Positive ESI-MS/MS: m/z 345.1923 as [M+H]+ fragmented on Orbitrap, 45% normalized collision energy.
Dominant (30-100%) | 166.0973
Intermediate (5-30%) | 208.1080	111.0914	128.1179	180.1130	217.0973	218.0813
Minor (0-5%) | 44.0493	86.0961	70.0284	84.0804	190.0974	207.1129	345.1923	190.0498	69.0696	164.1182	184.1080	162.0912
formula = C18H24N4O3
smiles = CCOc1ccc(NC(=O)C2CC(=O)NC(N3CCCCC3)=N2)cc1
name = N-(4-ethoxyphenyl)-6-oxo-2-(1-piperidinyl)-3,4,5,6-tetrahydro-4-pyrimidinecarboxamide
